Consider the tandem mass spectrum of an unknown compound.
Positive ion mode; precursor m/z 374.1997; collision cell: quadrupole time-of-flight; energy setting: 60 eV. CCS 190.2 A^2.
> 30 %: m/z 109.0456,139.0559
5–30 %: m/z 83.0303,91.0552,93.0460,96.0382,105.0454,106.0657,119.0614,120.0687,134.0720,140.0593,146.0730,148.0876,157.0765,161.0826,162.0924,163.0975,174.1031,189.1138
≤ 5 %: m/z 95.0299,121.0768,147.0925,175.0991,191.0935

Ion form [M+H]+; neutral M computed as 374.1997 - 1.0073 = 373.1924.
My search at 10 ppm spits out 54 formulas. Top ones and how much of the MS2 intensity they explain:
C16H25F2N5O3 -0.3 ppm, 97%
C17H29FN3O3P -1.7 ppm, 97%
C19H24FN5O2 +2.7 ppm, 100%
C19H24FN5O2 was retained as the molecular formula: +2.7 ppm, RDBE 10, best fragment agreement.
Here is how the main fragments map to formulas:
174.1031 C10H12N3+, loss of C9H13FN2O2
161.0826 C8H9N4+, loss of C11H16FNO2
157.0765 C10H9N2+, loss of C9H16FN3O2
139.0559 C8H8FO+, loss of C11H17N5O
109.0456 C7H6F+, loss of C12H19N5O2; fluorobenzyl
96.0382 C6H5F+, loss of C13H20N5O2
83.0303 C5H4F+, loss of C14H21N5O2
Pieces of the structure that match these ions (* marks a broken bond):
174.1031 *c1nc(C)c(C)c(N2CCC(*)C2)n1
139.0559 *Cc1cc(F)cc(OC)c1
109.0456 *Cc1cc(*)cc(F)c1
96.0382 *c1cc(*)cc(F)c1
Spectrum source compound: c1c(F)cc(CNC2CCN(c3nc(C(N)=O)nc(C)c3C)C2)cc1OC, C19H24FN5O2.
